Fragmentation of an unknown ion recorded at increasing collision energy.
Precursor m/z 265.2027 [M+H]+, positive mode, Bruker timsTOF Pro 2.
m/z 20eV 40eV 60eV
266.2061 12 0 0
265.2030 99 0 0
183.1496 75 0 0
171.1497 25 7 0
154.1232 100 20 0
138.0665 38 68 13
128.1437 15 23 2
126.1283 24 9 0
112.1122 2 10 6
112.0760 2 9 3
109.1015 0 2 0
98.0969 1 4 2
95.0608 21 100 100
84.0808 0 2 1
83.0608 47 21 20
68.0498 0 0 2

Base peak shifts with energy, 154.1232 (C9H16NO+) first, then 95.0608 (C5H7N2+) at the top of the ramp.
1. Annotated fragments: 183.1496 C10H19N2O+, 171.1497 C9H19N2O+, 154.1232 C9H16NO+, 138.0665 C6H8N3O+, 128.1437 C8H18N+, 126.1283 C8H16N+, 95.0608 C5H7N2+, 83.0608 C4H7N2+
2. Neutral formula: C14H24N4O
3. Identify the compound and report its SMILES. Cc1n[nH]cc1CNC(=O)N1CCC(C(C)C)CC1
